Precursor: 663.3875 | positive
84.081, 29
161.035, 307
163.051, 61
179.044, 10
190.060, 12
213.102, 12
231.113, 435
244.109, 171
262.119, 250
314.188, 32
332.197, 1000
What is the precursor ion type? [2M+H]+
So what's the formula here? C18H25N3O3
Major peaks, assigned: 332.197 C18H26N3O3+; 231.113 C13H15N2O2+; 161.035 C8H5N2O2+
2D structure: CC(C)(C)Cn1c(=O)[nH]c2cccc(C(=O)NCC3CC(O)C3)c21
Instrument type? Bruker timsTOF Pro 2
Which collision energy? 20/40/60 eV combined
CCS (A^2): 256.0
